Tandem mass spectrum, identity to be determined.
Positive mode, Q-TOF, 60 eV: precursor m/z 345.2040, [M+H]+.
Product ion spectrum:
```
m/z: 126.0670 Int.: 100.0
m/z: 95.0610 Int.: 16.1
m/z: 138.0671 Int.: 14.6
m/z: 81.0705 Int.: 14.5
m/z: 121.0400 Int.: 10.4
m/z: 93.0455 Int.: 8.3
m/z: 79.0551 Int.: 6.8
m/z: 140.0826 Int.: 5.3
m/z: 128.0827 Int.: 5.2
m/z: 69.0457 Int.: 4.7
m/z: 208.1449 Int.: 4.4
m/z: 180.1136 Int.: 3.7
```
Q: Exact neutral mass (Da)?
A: 344.1961
Q: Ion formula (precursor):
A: C17H25N6O2+
Q: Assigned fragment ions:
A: 138.0671 C6H8N3O+, 126.0670 C5H8N3O+, 95.0610 C5H7N2+
Q: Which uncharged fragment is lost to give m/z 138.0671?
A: C11H17N3O
Q: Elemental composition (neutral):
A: C17H24N6O2
Q: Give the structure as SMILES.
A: Cc1cc(C(=O)NC2CCCCC2Cc2nn(C)c(=O)n2C)cnn1
